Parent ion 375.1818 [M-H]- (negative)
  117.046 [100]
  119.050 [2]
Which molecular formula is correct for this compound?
C22H24N4O2
Resolved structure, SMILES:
CCN(C(=O)CCn1cnc2ccccc21)C1CCN(c2ccccc2)C1=O
Instrument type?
Bruker timsTOF Pro 2
CE:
60 eV
CCS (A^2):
190.6
